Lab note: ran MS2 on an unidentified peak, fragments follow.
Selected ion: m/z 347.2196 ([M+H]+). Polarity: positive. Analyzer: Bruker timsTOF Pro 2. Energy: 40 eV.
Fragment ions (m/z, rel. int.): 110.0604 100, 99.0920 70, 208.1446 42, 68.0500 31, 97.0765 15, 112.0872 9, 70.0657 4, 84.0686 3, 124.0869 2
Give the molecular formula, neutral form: C17H26N6O2
Best-matching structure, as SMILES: Cc1cc(NC(=O)CN2CCN(Cc3c(C)noc3C)CC2)n(C)n1
Compound: 2-{4-[(3,5-dimethyl-1,2-oxazol-4-yl)methyl]piperazin-1-yl}-N-(1,3-dimethyl-1H-pyrazol-5-yl)acetamide
